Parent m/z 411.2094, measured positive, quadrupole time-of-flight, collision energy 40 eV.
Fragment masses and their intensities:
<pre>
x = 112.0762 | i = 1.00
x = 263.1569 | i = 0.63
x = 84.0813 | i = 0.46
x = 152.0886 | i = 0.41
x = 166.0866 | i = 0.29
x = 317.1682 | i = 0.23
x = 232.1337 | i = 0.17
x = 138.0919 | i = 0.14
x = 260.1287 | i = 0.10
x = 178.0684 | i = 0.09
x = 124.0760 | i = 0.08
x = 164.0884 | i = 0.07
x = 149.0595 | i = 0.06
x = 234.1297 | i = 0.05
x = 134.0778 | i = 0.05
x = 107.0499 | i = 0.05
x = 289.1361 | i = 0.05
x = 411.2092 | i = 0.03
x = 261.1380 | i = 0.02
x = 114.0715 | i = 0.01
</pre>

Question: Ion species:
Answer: [M+H]+
Question: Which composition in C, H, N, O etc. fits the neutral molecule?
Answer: C21H28F2N2O4
Question: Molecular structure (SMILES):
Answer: O=C(CCOc1ccccc1)N1CCCC(C(=O)N2CCC(O)(C(F)F)CC2)C1
